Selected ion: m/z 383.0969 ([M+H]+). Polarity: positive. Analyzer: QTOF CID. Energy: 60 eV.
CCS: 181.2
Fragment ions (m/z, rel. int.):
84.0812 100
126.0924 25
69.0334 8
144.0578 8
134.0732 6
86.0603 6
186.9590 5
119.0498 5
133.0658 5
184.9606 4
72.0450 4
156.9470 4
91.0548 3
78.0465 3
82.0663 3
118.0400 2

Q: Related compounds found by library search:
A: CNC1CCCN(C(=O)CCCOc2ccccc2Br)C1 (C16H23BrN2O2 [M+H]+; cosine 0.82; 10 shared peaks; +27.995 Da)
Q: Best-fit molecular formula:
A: C17H23BrN2O3
Q: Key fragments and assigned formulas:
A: 126.0924 C7H12NO+, 84.0812 C5H10N+, 69.0334 C4H5O+
Q: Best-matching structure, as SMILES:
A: CC(=O)N1CCC(NC(=O)CCCOc2ccc(Br)cc2)CC1
